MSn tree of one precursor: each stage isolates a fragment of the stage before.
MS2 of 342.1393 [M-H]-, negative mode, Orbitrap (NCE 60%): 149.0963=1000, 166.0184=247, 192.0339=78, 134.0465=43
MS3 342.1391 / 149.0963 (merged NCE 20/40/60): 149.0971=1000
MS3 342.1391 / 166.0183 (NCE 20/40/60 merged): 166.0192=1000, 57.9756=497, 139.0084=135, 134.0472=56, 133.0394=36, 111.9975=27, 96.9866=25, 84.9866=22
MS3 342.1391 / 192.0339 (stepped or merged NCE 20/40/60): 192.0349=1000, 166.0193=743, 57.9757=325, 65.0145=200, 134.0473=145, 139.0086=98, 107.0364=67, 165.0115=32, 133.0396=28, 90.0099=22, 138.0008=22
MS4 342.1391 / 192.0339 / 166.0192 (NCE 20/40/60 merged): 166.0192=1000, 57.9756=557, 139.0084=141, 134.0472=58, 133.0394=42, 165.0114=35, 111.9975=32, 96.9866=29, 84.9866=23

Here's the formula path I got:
C17H20N5OS-, minus C7H7N5S gives C10H13O-
C17H20N5OS-, minus C12H16O gives C5H4N5S-
C17H20N5OS-, minus C10H14O gives C7H6N5S-, minus C2H2 gives C5H4N5S-
Question: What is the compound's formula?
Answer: C17H21N5OS
Question: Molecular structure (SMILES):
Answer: Cc1ccc(C(C)C)c(OCCSc2nc3ncnc(N)c3[nH]2)c1
